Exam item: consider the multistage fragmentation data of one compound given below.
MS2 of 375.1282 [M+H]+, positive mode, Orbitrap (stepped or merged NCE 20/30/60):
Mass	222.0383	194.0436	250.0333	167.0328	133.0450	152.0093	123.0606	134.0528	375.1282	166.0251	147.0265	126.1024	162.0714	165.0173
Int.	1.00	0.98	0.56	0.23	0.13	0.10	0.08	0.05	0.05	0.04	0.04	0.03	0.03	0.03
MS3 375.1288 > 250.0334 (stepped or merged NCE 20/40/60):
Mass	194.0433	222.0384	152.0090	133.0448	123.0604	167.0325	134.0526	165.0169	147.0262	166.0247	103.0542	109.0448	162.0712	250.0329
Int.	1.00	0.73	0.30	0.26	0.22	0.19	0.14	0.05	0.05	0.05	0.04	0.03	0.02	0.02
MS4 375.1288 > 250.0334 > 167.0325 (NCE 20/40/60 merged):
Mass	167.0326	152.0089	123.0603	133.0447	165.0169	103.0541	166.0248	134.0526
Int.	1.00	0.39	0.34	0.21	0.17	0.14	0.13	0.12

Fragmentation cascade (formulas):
C18H20FN4O2S+ -(C6H11N3)-> C12H9FNO2S+
{"formula": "C18H19FN4O2S", "smiles": "CCc1nn(C)cc1NC(=O)Cn1c(-c2ccc(F)cc2)c(C)sc1=O"}
